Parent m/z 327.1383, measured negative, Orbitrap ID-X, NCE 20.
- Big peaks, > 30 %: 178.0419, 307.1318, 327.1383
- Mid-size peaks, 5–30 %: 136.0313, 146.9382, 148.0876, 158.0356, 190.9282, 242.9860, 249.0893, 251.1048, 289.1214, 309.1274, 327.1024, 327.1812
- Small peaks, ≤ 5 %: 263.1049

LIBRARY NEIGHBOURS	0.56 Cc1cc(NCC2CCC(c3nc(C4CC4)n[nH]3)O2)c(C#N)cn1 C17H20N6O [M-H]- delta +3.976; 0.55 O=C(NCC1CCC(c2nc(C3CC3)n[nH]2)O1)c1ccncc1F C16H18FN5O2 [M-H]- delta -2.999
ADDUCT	[M-H]-
CANDIDATE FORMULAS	C16H17FN6O (+2.4 ppm), C12H25FN2O5S (-3.8 ppm), C16H20N6S (-4.4 ppm); 23 CHNOPSFCl formulas within 5 ppm
FORMULA	C16H17FN6O
FRAGMENTS	307.1318 C16H15N6O-; 251.1048 C13H11N6-; 178.0419 C8H5FN3O-; 158.0356 C8H4N3O-; 148.0876 C8H10N3-
SMILES	N#Cc1cnc(NCC2CCC(c3nc(C4CC4)n[nH]3)O2)c(F)c1
